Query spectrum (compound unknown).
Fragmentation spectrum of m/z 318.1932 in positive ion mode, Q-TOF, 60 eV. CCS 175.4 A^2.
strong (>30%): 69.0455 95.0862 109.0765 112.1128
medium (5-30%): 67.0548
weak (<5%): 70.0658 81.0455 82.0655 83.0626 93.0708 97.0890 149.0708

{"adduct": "[M+H]+", "formula": "C16H23N5O2", "groups": "amide, pyrazole", "smiles": "CC(C)C(NC(=O)C(C)(C)n1cccn1)c1nc(C2CC2)no1"}
